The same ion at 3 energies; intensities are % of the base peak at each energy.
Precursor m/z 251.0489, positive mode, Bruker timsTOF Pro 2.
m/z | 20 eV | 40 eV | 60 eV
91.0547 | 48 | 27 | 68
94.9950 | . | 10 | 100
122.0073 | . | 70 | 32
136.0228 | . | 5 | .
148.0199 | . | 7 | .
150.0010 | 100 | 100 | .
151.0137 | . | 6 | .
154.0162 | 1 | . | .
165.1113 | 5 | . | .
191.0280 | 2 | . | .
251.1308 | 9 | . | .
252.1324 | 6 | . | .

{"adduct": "[M+H-NH3]+", "fragments": "150.0010 C7H4NOS+, 122.0073 C6H4NS+", "formula": "C11H13N3O3S", "smiles": "N(C(=O)c1cc2sccc2[nH]1)C(COC)C(N)=O"}
